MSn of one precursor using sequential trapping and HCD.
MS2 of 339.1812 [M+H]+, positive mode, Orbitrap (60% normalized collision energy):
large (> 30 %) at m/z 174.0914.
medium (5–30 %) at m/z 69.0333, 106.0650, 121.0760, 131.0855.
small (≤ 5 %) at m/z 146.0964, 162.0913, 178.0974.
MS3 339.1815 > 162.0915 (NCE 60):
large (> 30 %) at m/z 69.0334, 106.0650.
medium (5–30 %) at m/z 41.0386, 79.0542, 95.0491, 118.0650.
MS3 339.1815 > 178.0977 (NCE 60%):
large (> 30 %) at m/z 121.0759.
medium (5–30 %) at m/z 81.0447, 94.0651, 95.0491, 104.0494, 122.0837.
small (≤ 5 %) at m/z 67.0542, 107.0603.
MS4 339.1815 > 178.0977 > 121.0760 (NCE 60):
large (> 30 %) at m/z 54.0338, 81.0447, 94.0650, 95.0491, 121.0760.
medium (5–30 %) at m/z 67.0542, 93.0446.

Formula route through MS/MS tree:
C19H23N4O2+ -(C9H11N3O)-> C10H12NO+
C19H23N4O2+ -(C10H11NO)-> C9H12N3O+ -(C2H3NO)-> C7H9N2+
Top-ranked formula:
C19H22N4O2
Deduced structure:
N(Cc1ccc(N2CCCC2=O)cc1)C(=O)C1CCn2cncc2C1
